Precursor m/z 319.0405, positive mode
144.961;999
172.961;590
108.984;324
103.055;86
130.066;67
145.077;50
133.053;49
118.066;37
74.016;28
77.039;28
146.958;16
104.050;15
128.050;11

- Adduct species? [M+H]+
- Neutral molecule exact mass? 318.0327
- Formula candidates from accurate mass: C11H9ClF2N4O3 (+0.3 ppm), C16H12Cl2N2O (+1.7 ppm), C7H10F3N4O5P (-2.7 ppm), C14H16ClFOS2 (+5.4 ppm); 92 CHNOPSFCl formulas within 10 ppm
- Molecular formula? C16H12Cl2N2O
- Candidate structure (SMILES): Cc1cc2cc(NC(=O)c3cc(Cl)ccc3Cl)ccc2[nH]1
- MS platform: Bruker timsTOF Pro 2
- Which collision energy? 60 eV
- Collision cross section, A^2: 172.8
